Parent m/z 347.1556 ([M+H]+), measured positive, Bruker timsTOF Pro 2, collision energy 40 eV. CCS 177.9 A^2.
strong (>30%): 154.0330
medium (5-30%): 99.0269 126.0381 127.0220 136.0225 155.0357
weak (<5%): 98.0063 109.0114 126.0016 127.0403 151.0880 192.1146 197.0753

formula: C17H22N4O2S
smiles: COc1ccc(N2CCN(C(=O)c3scnc3C(C)C)CC2)nc1
